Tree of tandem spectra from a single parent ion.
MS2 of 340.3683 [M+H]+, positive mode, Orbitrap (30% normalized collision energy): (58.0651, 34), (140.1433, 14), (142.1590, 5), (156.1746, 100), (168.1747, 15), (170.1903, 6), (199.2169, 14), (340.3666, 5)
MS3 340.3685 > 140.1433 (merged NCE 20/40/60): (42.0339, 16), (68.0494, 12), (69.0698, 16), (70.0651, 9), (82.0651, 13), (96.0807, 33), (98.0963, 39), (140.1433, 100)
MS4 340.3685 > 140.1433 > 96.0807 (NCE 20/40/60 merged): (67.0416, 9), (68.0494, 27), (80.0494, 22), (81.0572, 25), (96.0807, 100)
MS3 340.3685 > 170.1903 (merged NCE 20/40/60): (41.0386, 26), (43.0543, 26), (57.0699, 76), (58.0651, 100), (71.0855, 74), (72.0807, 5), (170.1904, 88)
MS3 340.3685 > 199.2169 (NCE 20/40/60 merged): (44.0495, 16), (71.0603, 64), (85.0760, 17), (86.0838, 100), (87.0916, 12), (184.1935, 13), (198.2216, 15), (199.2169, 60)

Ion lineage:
C21H46N3+ -(C12H28N2)-> C9H18N+ -(C3H8)-> C6H10N+
C21H46N3+ -(C10H22N2)-> C11H24N+
C21H46N3+ -(C9H19N)-> C12H27N2+
Elemental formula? C21H45N3. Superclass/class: Diazinanes. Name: hexetidine. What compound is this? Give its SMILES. CCCCC(CC)CN1CN(CC(CC)CCCC)CC(C)(N)C1.
